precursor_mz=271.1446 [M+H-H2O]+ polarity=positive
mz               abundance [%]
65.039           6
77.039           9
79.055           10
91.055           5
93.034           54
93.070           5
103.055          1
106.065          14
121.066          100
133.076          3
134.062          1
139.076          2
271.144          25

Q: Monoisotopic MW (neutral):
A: 288.1474
Q: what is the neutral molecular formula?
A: C16H20N2O3
Q: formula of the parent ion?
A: C16H19N2O2+
Q: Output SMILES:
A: CCc1cccc(C(=O)NC2C3CCC(C3)C2C(=O)O)n1
Q: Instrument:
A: Bruker timsTOF Pro 2
Q: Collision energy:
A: 20/40/60 eV combined
Q: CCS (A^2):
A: 161.7
